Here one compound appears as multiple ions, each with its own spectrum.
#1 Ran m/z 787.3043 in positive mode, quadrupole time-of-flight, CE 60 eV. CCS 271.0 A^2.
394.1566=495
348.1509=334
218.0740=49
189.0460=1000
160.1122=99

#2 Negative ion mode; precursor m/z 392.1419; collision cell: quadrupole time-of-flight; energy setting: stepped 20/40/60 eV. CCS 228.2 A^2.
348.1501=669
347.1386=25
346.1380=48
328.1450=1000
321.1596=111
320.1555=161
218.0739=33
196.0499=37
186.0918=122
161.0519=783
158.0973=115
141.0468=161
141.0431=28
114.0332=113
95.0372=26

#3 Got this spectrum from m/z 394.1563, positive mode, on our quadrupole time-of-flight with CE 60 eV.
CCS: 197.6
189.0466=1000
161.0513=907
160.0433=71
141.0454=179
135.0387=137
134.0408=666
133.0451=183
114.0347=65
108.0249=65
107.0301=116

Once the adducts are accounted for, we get 393.1485 from 787.3043 as [2M+H]+, 393.1492 from 392.1419 as [M-H]-, 393.1490 from 394.1563 as [M+H]+.
1. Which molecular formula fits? C22H20FN3O3
2. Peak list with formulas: from the [M+H]+ precursor, 189.0466 C10H6FN2O+, 161.0513 C9H6FN2+, 160.0433 C9H5FN2+, 134.0408 C8H5FN+, 107.0301 C7H4F+
3. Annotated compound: 1-[3-fluoro-4-(1H-pyrazol-1-yl)benzoyl]-4-phenylpiperidine-4-carboxylic acid
4. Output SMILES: c1(C(=O)N2CCC(C(=O)O)(c3ccccc3)CC2)ccc(-n2cccn2)c(F)c1
